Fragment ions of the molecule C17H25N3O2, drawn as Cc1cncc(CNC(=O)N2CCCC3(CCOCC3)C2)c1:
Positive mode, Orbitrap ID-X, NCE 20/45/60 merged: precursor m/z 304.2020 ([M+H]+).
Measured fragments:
dominant (above 30% of base peak): 304.2020 [C17H26N3O2+], 149.0708 [C8H9N2O+]
intermediate (5-30%): 156.1382 [C9H18NO+], 107.0727 [C7H9N+]
minor (below 5%): 56.0129 [C2H2NO+]
